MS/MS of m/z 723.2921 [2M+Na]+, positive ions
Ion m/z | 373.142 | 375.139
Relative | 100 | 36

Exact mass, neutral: 350.1510. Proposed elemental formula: C17H23ClN4O2. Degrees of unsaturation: 8. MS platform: Bruker timsTOF Pro 2. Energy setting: 20 eV. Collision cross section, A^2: 257.4.
